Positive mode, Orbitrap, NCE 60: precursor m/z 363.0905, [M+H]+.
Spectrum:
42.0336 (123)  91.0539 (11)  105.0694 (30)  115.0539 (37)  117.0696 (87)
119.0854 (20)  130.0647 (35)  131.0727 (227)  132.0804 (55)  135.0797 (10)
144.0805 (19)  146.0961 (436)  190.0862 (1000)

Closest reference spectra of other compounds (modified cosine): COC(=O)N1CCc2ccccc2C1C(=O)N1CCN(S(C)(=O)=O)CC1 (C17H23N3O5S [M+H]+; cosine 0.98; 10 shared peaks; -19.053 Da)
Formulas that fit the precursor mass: C13H21F3O4S2 (-0.3 ppm), C18H16ClFN2O3 (-0.3 ppm), C14H15ClN8S (+0.9 ppm), C13H19ClF4N2OS (-2.9 ppm), C13H25Cl2FN2S2 (+3.3 ppm); 65 CHNOPSFCl formulas within 5 ppm
From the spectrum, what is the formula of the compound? C18H16ClFN2O3
Label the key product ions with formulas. 190.0862 C11H12NO2+; 146.0961 C10H12N+; 132.0804 C9H10N+; 131.0727 C9H9N+; 130.0647 C9H8N+; 117.0696 C9H9+; 115.0539 C9H7+; 42.0336 C2H4N+
To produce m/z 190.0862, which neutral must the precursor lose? C7H5ClFNO
Suggested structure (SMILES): C(=O)(OC)N1CCc2ccccc2C1C(=O)Nc1ccc(F)c(Cl)c1
